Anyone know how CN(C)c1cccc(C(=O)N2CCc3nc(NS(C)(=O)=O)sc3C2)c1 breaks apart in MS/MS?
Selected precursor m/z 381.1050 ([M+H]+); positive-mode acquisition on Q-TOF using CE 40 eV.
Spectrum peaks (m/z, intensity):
above 30% of base peak: 120.082 [C8H10N+] 121.089 [C8H11N+] | 5-30%: 139.033 [C6H7N2S+] 148.076 [C9H10NO+] 149.084 154.044 [C6H8N3S+] 165.103 [C9H13N2O+] 217.011 | below 5%: 177.103 [C10H13N2O+]
Ion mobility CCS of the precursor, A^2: 177.9
